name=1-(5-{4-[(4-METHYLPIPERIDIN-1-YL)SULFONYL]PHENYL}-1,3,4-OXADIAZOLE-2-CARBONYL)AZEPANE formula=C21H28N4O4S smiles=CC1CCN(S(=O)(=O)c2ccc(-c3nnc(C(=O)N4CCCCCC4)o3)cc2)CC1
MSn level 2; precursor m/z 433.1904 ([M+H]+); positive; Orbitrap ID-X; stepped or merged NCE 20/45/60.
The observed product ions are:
> 30 %	55.0540; 83.0852; 126.0911; 433.1913
5–30 %	98.0961
